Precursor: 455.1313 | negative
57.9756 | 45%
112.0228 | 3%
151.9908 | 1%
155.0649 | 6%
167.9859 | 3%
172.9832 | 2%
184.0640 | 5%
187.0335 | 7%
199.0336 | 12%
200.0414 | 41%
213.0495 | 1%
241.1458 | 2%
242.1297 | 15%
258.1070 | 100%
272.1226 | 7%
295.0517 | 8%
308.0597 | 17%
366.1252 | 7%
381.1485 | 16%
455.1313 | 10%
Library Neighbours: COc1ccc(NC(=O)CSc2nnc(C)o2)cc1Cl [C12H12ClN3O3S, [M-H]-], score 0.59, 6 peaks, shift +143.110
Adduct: [M-H]-
Neutral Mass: 456.1387
Formula: C23H25ClN4O2S
Fragments: 272.1226 C15H18N3S-, 258.1070 C14H16N3S-, 200.0414 C11H8N2S-, 199.0336 C11H7N2S-, 187.0335 C10H7N2S-, 167.9859 C7H3ClNO2-, 155.0649 C7H11N2S-, 57.9756 CNS-
Smiles: COc1ccc(NC(=O)CSC2=NC3(CCN(C)CC3)N=C2c2ccccc2)cc1Cl
Instrument: Orbitrap ID-X, MSn scans merged into one pseudo-MS2
Collision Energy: merged NCE 20/30/40/60
